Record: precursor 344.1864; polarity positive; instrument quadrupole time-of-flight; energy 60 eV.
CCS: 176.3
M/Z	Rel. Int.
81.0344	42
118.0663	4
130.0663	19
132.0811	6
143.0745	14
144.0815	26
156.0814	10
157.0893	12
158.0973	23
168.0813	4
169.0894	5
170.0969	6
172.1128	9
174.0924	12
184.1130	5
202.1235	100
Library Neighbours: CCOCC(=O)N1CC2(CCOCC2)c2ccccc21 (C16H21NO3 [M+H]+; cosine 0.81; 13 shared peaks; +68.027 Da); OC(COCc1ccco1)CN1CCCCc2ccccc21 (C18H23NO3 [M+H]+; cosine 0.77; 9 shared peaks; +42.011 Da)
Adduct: [M+H]+
Formula: C20H25NO4
Fragments: 202.1235 C13H16NO+, 144.0815 C10H10N+, 81.0344 C5H5O+
Smiles: OC(COCc1ccco1)CN1CC2(CCOCC2)c2ccccc21
